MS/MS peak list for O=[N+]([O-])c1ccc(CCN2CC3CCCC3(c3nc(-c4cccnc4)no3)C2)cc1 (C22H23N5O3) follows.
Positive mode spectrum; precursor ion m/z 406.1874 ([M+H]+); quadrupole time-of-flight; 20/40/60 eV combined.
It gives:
| m/e | Abundance % | Ion |
| --- | --- | --- |
| 78.034 | 5.2 | C5H4N+ |
| 81.070 | 7.1 | C6H9+ |
| 91.054 | 5.6 | C7H7+ |
| 104.062 | 5.1 | C8H8+ |
| 120.056 | 9.7 | C6H6N3+ |
| 122.097 | 11.1 | C8H12N+ |
| 132.056 | 30.5 | C7H6N3+ |
| 150.055 | 6.7 | C8H8NO2+ |
| 179.083 | 4.8 | C9H11N2O2+ |
| 213.151 | 5.2 | C15H19N+ |
| 259.145 | 22.9 | C15H19N2O2+ |
| 269.141 | 64.3 | C15H17N4O+ |
| 287.140 | 8.6 |  |
| 406.188 | 100.0 | C22H24N5O3+ |
Collision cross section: 190.1
